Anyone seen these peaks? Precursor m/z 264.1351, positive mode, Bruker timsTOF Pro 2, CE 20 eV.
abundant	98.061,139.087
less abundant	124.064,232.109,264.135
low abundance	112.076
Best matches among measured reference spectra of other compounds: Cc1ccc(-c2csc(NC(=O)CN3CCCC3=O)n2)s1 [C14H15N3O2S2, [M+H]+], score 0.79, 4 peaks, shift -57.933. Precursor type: [M+H]+. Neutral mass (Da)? 263.1270. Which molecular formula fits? C13H17N3O3. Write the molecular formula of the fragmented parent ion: C13H18N3O3+. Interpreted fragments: 232.109 C12H14N3O2+; 139.087 C7H11N2O+; 124.064 C6H8N2O+; 98.061 C5H8NO+. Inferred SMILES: COc1ncc(C)cc1NC(=O)C1CCCC(=O)N1. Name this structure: (2R)-N-(2-methoxy-5-methylpyridin-3-yl)-6-oxopiperidine-2-carboxamide.
